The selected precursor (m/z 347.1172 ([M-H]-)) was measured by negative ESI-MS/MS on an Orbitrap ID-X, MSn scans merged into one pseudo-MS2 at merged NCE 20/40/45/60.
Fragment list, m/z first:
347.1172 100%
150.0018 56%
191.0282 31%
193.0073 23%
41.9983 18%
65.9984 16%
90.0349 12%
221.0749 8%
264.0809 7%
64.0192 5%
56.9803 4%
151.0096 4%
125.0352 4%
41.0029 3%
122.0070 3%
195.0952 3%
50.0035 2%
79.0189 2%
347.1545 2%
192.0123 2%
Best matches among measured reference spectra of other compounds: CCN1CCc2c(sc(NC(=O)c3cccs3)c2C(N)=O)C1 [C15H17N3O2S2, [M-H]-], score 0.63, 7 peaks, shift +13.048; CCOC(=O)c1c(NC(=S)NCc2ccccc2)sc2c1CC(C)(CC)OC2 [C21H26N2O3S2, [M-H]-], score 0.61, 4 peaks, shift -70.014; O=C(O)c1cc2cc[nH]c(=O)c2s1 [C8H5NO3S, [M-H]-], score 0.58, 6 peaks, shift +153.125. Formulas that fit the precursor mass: C9H14F6N8 (-0.2 ppm), C15H24O7S (+0.6 ppm), C19H16F4N2 (-1.4 ppm), C15H25Cl2F3O (+2.9 ppm), C16H20N4O3S (-3.3 ppm); 43 CHNOPSFCl formulas within 5 ppm. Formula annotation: C16H20N4O3S. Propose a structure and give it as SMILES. s1c2c(c(C(N)=O)c1NC(=O)c1cc(C)on1)CCN(C(C)C)C2.
